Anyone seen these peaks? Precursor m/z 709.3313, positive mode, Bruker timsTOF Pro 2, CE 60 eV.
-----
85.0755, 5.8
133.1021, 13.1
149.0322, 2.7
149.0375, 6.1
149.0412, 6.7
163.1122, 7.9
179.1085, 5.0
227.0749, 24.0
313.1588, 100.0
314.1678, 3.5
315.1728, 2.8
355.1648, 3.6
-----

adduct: [2M+H]+
formula: C17H26N2O4S
fragments: 163.1122 C11H15O+, 149.0412 C9H9S+, 149.0375 C4H9N2O2S+, 133.1021 C10H13+, 85.0755 C4H9N2+
smiles: COc1ccc(C(C)(C)C)cc1S(=O)(=O)N1CCN(C(C)=O)CC1
